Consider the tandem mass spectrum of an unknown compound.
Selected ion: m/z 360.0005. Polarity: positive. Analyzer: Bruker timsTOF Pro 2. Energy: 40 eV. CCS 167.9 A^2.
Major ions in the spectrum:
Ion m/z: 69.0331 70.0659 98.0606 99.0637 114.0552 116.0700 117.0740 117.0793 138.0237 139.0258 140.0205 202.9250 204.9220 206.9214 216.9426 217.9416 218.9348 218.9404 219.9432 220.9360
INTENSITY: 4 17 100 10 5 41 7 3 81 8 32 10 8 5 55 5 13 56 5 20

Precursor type [M+H]+; M(neutral) = 360.0005 - 1.0073 = 358.9932 Da.
Allowing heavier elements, C14H15BrClNO3 fits at +2.3 ppm (RDBE 7).
Fragments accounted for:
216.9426 C8H7BrCl+, loss of C6H9NO3
138.0237 C8H7Cl+, loss of C6H9BrNO3
116.0700 C5H10NO2+, loss of C9H6BrClO
98.0606 C5H8NO+, loss of C9H8BrClO2
70.0659 C4H8N+, loss of C10H8BrClO3; pyrrolinium (proline/pyrrolidine immonium)
Likely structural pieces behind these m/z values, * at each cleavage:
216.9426 *CCc1cc(Cl)ccc1Br
138.0237 *CCc1cc(Cl)ccc1*
116.0700 *N1CCC(C(=O)O)C1
70.0659 *C1CCN(*)C1
The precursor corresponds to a C14H15BrClNO3 species with structure O=C(O)C1CCN(C(=O)CCc2cc(Cl)ccc2Br)C1.
